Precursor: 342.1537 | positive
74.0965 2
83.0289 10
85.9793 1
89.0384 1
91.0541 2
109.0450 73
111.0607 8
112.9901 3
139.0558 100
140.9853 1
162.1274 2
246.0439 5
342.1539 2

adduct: [M+H]+
formula: C17H24FNO3S
precursor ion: C17H25FNO3S+
fragments: 139.0558 C8H8FO+; 111.0607 C7H8F+; 109.0450 C7H6F+; 83.0289 C5H4F+
diagnostic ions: 109.0450 = fluorobenzyl
smiles: COc1ccc(F)cc1CS(=O)CC(=O)NC1CCC(C)CC1
name: 2-[(5-fluoro-2-methoxyphenyl)methanesulfinyl]-N-(4-methylcyclohexyl)acetamide
instrument: Bruker timsTOF Pro 2
collision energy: stepped 20/40/60 eV
ccs: 178.7
